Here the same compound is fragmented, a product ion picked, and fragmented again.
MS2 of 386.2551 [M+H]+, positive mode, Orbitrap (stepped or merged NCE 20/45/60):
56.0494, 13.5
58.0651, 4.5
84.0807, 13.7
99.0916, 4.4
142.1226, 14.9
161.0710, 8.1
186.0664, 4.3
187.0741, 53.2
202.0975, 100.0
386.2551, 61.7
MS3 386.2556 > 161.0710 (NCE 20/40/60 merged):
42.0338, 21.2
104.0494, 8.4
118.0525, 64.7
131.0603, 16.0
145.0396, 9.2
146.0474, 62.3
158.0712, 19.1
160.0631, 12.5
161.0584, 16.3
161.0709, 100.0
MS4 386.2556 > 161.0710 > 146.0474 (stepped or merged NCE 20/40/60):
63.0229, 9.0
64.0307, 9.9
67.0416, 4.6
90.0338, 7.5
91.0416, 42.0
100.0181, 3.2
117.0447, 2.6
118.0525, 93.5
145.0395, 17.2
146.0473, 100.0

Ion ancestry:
C21H32N5O2+ -(C12H23N3O)-> C9H9N2O+ -(CH3)-> C8H6N2O+
Q: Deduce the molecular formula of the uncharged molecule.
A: C21H31N5O2
Q: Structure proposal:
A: COc1cccc2ncnc(N3CCN(CC4CN(C(C)C)CCO4)CC3)c12
